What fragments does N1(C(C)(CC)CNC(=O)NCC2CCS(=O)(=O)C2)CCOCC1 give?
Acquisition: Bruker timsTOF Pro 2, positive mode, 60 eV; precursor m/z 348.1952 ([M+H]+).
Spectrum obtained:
150.059 10 C5H12NO2S+
135.027 7
133.032 100 C5H9O2S+
88.075 25 C4H10NO+
86.096 10 C5H12N+
70.064 5 C4H8N+
69.070 12 C5H9+
67.054 3 C5H7+
CCS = 175.6
